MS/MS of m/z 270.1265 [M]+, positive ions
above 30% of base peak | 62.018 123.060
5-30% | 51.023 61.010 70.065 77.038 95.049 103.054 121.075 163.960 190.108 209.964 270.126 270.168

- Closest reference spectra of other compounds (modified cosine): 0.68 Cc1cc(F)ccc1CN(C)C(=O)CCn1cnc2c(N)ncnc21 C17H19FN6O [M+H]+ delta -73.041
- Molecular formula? C15H15FN4
- Which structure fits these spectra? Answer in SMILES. Cc1ccc(F)c(CNc2cnc3n[nH]c(C)c3c2)c1
- Which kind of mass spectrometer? Orbitrap ID-X, MSn scans merged into one pseudo-MS2
- CE: merged NCE 20/40/45/60
